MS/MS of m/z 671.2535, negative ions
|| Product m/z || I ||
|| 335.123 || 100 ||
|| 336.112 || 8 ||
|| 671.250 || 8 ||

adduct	[2M-H]-
neutral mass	336.1297
formula	C14H19F3N2O4
fragments	335.123 C14H18F3N2O4-
instrument	Bruker timsTOF Pro 2
collision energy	20 eV
ccs	254.5
